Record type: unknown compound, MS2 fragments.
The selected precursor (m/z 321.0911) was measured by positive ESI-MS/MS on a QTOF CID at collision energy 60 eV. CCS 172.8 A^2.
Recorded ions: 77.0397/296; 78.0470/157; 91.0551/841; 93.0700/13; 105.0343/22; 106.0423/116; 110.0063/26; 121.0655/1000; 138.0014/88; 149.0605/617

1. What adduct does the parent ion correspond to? [M+H]+
2. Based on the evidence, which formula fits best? C15H16N2O4S
3. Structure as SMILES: COc1ccc(C(=O)NCCc2nc(C(=O)O)cs2)c(C)c1
